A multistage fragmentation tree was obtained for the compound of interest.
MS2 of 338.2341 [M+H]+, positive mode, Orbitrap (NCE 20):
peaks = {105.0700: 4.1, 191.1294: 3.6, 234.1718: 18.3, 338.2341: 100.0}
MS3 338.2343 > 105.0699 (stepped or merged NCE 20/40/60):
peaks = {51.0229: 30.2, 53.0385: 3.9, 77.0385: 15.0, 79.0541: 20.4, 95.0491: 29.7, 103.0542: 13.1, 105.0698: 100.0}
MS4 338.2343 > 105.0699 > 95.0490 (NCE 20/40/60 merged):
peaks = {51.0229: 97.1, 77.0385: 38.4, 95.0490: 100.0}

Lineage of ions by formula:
C20H28N5+ -(C12H19N5)-> C8H9+
FORMULA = C20H27N5
SMILES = CC(c1ccccc1)N1CCN(c2cc(N3CCCC3)ncn2)CC1
